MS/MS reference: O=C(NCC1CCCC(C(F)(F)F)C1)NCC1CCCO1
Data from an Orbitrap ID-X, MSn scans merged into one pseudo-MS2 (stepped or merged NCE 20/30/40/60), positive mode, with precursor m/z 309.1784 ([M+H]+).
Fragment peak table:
43.0178 0.097 C2H3O+
55.0541 0.021 C4H7+
56.0494 0.149 C3H6N+
57.0697 0.110 C4H9+
67.0540 0.198 C5H7+
84.0805 0.063 C5H10N+
85.0646 0.379 C5H9O+
102.0910 1.000 C5H12NO+
125.0757 0.021 C8H10F+
182.1150 0.022 C8H15F3N+
309.1785 0.044 C14H24F3N2O2+
